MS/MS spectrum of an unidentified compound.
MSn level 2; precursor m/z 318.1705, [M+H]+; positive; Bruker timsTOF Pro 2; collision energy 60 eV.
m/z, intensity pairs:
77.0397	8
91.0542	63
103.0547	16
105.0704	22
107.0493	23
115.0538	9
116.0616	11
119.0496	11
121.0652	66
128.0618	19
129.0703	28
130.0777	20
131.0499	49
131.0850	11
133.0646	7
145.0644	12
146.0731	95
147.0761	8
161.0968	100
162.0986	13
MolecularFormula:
C18H23NO4
What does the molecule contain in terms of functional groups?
carboxylic acid, amide, methoxy, benzene ring, pyrrolidine
Proposed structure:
COc1ccc2c(c1)CCCC2CC(=O)N1CCC(C(=O)O)C1
